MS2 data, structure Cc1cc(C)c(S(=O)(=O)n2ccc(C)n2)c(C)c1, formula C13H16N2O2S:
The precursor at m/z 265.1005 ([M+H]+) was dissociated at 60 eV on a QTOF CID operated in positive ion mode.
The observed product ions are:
large, > 30 %:
77.039, 91.055, 104.063
medium, 5–30 %:
79.054, 103.055, 115.055, 117.071, 119.086
small, ≤ 5 %:
93.070, 102.047
CCS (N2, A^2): 155.6
